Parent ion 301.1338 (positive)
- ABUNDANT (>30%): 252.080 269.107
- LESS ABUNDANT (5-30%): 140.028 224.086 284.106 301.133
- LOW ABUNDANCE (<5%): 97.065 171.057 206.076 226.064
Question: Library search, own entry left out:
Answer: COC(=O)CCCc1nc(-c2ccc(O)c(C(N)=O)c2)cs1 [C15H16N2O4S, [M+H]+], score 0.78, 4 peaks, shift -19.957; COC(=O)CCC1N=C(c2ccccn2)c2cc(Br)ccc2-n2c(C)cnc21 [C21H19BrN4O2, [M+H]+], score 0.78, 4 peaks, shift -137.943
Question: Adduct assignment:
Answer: [M+H]+
Question: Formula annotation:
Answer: C12H20N4O3S
Question: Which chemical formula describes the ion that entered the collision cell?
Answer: C12H21N4O3S+
Question: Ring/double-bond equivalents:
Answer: 5
Question: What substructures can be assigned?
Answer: amide; methoxy
Question: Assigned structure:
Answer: COC(C)c1nsc(NCC2(C(N)=O)CCOCC2)n1
Question: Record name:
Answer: 4-({[3-(1-methoxyethyl)-1,2,4-thiadiazol-5-yl]amino}methyl)oxane-4-carboxamide
Question: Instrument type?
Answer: Bruker timsTOF Pro 2
Question: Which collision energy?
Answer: 20 eV
Question: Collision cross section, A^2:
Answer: 169.7
